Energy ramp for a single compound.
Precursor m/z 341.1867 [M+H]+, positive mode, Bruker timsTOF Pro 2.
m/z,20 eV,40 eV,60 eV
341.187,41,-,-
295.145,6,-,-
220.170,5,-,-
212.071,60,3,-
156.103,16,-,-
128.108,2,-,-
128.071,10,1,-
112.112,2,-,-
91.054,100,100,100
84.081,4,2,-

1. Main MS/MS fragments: 212.071 C13H10NO2+, 156.103 C8H14NO2+, 128.071 C6H10NO2+, 91.054 C7H7+
2. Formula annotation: C20H24N2O3
3. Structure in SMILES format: C(C)OC1CCCN(C(=O)c2ccc(OCc3ccccc3)nc2)C1
